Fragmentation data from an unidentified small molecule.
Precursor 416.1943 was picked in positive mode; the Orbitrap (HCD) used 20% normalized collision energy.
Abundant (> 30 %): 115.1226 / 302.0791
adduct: [M+H]+
formula: C23H24F3N3O
smiles: CCN1CCN(C(c2ccc(C(F)(F)F)cc2)c2ccc3cccnc3c2O)CC1
